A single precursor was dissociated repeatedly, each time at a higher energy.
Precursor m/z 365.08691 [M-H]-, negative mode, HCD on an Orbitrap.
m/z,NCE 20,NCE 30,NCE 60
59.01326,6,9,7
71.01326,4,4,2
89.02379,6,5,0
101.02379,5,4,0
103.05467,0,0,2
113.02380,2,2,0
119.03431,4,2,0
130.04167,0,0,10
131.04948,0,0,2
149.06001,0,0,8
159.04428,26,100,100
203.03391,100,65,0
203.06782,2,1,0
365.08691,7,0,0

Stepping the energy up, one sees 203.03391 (C11H7O4-) lose its lead to 159.04428 (C10H7O2-).
Q: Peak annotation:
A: 203.03391 C11H7O4-, 159.04428 C10H7O2-, 130.04167 C9H6O-
Q: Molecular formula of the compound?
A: C17H18O9
Q: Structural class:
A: Organic oxygen compounds / Organooxygen compounds
Q: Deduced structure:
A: O=C(O)C=Cc1cc2ccoc2cc1OC1OC(CO)C(O)C(O)C1O
Q: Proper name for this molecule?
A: Psoralenoside
